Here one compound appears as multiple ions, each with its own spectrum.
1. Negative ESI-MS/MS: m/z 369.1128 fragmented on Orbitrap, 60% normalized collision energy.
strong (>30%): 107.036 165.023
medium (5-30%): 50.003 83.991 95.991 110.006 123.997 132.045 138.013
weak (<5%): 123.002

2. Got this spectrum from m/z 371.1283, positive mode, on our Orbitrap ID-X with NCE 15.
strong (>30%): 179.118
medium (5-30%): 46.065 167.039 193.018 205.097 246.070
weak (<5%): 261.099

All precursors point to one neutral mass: 370.1201 from 369.1128 as [M-H]-; 370.1210 from 371.1283 as [M+H]+.
- Which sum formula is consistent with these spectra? C17H18N6O2S
- Assign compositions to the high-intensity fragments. from the [M-H]- precursor, 165.023 C6H5N4S-; 132.045 C8H6NO-; 107.036 C4H3N4-; 83.991 C3H2NS-; 50.003 C3N-
- Annotated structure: CN(C)C(=O)Cc1ccccc1NC(=O)Nc1cn[nH]c1-c1nccs1
